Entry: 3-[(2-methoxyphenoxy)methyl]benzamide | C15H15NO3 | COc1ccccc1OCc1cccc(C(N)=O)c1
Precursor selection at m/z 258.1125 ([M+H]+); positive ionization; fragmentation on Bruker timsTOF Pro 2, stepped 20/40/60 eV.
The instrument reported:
134.061; 1.00
137.060; 0.92
122.036; 0.24
94.042; 0.23
258.113; 0.20
77.039; 0.19
91.055; 0.18
106.065; 0.17
79.054; 0.15
109.065; 0.10
152.062; 0.09
241.086; 0.09
153.069; 0.08
66.046; 0.05
107.050; 0.05
81.070; 0.04
65.039; 0.03
181.065; 0.03
78.034; 0.02
116.050; 0.02
CCS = 164.2
